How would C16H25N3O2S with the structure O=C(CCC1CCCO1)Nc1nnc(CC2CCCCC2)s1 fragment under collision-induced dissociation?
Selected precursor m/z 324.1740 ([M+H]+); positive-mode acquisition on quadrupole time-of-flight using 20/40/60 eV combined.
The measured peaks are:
198.107,100 C9H16N3S+
324.174,62 C16H26N3O2S+
127.076,52 C7H11O2+
85.029,23 C4H5O2+
81.070,13 C6H9+
79.054,6 C6H7+
200.104,6
75.001,6
Ion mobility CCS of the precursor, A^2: 181.5
